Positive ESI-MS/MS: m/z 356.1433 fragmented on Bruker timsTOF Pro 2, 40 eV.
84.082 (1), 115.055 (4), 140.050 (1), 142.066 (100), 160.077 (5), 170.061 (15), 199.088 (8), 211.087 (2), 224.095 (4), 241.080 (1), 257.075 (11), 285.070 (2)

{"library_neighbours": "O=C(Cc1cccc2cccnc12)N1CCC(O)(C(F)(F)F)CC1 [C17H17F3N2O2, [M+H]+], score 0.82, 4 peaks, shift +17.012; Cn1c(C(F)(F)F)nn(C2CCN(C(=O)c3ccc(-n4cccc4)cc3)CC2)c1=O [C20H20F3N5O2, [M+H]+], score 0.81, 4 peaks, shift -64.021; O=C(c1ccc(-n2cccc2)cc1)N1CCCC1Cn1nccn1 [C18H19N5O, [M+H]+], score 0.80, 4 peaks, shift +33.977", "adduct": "[M+H]+", "candidate_formulas": "C14H24F2NO5P (0.0 ppm), C19H21N3O2S (+1.6 ppm), C10H21N5O9 (+5.9 ppm), C9H16F3N9O3 (+9.0 ppm); 72 CHNOPSFCl formulas within 10 ppm", "formula": "C19H21N3O2S", "precursor_ion": "C19H22N3O2S+", "rdbe": "11", "name": "4-methyl-2-[4-(pyrrolidine-1-carbonyl)-1,3-thiazolidine-3-carbonyl]quinoline", "smiles": "Cc1cc(C(=O)N2CSCC2C(=O)N2CCCC2)nc2ccccc12"}
